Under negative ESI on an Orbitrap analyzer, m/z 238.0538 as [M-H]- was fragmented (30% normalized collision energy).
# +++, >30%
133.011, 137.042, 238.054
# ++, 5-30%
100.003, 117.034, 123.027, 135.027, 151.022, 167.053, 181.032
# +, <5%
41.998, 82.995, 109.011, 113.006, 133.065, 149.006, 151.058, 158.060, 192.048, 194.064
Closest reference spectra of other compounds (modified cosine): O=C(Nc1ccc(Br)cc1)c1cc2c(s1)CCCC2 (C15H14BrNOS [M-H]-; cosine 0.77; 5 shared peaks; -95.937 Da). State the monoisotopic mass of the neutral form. 239.0616. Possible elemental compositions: C6H14ClN5OS (+1.3 ppm), C9H15F2NS2 (-1.3 ppm), C11H13NO3S (-2.2 ppm), C9H7F2N5O (-3.3 ppm); 6 CHNOPSFCl formulas within 5 ppm. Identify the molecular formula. C11H13NO3S. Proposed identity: 2-(4,5,6,7-tetrahydro-1-benzothiophen-2-ylformamido)acetic acid. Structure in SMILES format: O=C(O)CNC(=O)c1cc2c(s1)CCCC2.
